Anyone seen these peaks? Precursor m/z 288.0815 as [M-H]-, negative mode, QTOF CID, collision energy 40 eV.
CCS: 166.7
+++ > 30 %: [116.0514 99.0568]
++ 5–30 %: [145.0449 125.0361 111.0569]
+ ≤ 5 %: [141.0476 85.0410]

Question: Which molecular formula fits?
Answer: C14H15N3O2S
Question: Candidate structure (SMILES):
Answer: CNC(=O)C1CSCN1C(=O)c1c[nH]c2ccccc12
